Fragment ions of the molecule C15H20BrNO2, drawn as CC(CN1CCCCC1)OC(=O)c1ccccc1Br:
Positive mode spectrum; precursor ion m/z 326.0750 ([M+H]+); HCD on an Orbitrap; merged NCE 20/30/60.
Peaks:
55.0539 3 C4H7+
58.0648 4 C3H8N+
69.0694 6 C5H9+
70.0646 3 C4H8N+
84.0803 5 C5H10N+
94.0408 4 C6H6O+
98.0959 2 C6H12N+
124.1115 2 C8H14N+
126.1274 100 C8H16N+
182.9437 69 C7H4BrO+
240.9859 25 C10H10BrO2+
326.0749 65 C15H21BrNO2+
